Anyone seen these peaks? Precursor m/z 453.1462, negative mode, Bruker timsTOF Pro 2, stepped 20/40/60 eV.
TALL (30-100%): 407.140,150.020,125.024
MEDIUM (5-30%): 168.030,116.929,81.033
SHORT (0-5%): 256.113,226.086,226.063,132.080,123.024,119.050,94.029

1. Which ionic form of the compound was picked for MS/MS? [M+HCOO]-
2. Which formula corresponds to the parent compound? C23H21FN2O4
3. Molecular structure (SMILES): C1(c2ccc(F)cc2)CN(C(=O)c2ccoc2CC(N)=O)CC(c2ccccc2)O1
